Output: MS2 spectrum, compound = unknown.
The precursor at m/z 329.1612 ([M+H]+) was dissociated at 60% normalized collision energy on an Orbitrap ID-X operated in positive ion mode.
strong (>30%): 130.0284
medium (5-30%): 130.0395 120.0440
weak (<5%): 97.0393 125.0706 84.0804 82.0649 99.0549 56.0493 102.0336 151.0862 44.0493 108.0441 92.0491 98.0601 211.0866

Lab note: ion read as [M+H]+, so M = 329.1612 - 1.0073 = 328.1539 Da.
20 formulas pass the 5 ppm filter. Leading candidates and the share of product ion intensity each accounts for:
C10H20N10OS -0.9 ppm, 99%
C17H20N4O3 +1.2 ppm, 100%
C9H24N6O5S +3.2 ppm, 76%
C11H21N8O2P +4.3 ppm, 100%
Fragment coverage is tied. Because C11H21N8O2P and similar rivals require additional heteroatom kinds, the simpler C17H20N4O3 is chosen (+1.2 ppm; RDBE 10).
Peak-by-peak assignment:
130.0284 C8H4NO+, loss of C9H17N3O2
125.0706 C6H9N2O+, loss of C11H12N2O2
120.0440 C7H6NO+, loss of C10H15N3O2
97.0393 C4H5N2O+, loss of C13H16N2O2
84.0804 C5H10N+, loss of C12H11N3O3; tetrahydropyridinium (piperidine type)
Fragment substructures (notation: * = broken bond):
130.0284 *C(=O)c1cccc(C#N)c1
Compound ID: 3-[(3aR,7aS)-1-(2-methoxyethyl)-2-oxo-octahydro-1H-imidazo[4,5-c]pyridine-5-carbonyl]benzonitrile; molecular formula C17H20N4O3; SMILES COCCN1C(=O)NC2CN(C(=O)c3cccc(C#N)c3)CCC21
